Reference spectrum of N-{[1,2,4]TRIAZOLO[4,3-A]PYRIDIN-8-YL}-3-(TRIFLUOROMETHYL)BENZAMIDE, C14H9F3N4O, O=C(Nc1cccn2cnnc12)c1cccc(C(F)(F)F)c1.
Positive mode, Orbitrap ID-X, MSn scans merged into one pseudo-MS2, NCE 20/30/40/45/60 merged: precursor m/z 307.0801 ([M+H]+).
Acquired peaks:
{307.0802, 1000} {289.0696, 754} {145.0258, 527} {173.0208, 412} {262.0586, 224}
{269.0633, 132} {93.0446, 115} {64.0181, 100} {173.0320, 91} {123.0352, 83}
{75.0229, 81} {113.0396, 73}
